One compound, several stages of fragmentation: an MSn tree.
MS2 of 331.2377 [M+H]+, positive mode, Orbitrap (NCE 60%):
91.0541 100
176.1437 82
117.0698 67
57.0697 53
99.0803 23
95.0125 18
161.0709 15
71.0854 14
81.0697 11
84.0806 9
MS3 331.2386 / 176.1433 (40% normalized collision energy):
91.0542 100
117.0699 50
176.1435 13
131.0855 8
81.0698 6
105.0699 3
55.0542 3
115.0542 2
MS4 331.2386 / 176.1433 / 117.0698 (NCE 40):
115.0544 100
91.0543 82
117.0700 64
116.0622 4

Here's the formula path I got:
C20H31N2O2+, minus C8H13NO2 gives C12H18N+, minus C3H9N gives C9H9+
{"formula": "C20H30N2O2", "smiles": "CC(C)(C)CC(=O)NCC(=O)N1CCCC1CCc1ccccc1"}
